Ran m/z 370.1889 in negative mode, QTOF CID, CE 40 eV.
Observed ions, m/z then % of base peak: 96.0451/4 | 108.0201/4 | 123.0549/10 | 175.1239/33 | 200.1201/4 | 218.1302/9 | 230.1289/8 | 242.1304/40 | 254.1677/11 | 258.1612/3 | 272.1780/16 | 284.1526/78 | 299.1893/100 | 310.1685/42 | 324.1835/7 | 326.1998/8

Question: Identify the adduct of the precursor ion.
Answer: [M-H]-
Question: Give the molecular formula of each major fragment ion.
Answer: 310.1685 C17H20N5O-, 284.1526 C15H18N5O-, 218.1302 C12H16N3O-, 175.1239 C11H15N2-, 123.0549 C6H7N2O-
Question: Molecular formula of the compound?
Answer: C19H25N5O3
Question: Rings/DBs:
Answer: 10
Question: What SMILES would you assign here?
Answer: c1c(NC(=O)c2ccc(N3CCCCCC3)nc2)cnn1C(C)(C)C(=O)O
